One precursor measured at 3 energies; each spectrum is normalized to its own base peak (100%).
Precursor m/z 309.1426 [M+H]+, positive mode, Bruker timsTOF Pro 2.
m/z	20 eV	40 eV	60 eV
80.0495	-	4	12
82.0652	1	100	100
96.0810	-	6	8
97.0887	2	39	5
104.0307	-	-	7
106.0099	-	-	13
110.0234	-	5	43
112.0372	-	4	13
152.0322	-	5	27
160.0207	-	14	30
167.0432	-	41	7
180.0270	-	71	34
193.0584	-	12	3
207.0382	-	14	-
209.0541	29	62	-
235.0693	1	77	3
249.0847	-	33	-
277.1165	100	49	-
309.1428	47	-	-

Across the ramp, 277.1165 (C12H16F3N2O2+) is the base peak at the low end and 82.0652 (C5H8N+) at the high end.
Q: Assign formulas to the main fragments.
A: 277.1165 C12H16F3N2O2+, 249.0847 C10H12F3N2O2+, 235.0693 C9H10F3N2O2+, 209.0541 C7H8F3N2O2+, 207.0382 C7H6F3N2O2+, 193.0584 C7H8F3N2O+, 180.0270 C6H5F3NO2+, 167.0432 C5H6F3N2O+
Q: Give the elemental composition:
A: C13H19F3N2O3
Q: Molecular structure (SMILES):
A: COC1CN(C2CC(=O)N(CC(F)(F)F)C2=O)CCC1C
